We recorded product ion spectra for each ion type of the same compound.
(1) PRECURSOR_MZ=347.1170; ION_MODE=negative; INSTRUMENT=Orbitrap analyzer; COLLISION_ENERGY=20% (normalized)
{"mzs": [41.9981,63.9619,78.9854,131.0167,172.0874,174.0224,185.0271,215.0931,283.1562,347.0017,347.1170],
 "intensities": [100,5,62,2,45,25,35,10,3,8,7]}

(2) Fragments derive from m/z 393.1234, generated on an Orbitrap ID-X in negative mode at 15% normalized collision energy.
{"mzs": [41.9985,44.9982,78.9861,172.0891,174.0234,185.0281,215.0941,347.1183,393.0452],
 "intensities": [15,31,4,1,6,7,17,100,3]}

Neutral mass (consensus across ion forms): 348.1243 from 347.1170 as [M-H]-; 348.1252 from 393.1234 as [M+HCOO]-
formula: C16H20N4O3S
fragments: from the [M+HCOO]- precursor, 347.1183 C16H19N4O3S-, 215.0941 C11H11N4O-, 174.0234 C6H8NO3S-, 78.9861 CH3O2S-, 41.9985 CNO-
smiles: Cc1cc(NC(=O)NC2(C)CCS(=O)(=O)C2)nn1-c1ccccc1
